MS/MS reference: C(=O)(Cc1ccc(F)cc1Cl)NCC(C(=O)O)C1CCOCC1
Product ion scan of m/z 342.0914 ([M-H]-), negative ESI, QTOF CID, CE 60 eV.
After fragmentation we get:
strong (>30%): 172.0982 [C8H14NO3-]
medium (5-30%): 102.0334 143.0062 [C7H5ClF-] 143.0707 [C7H11O3-]
weak (<5%): 150.0378 155.0727 168.9851
CCS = 178.5
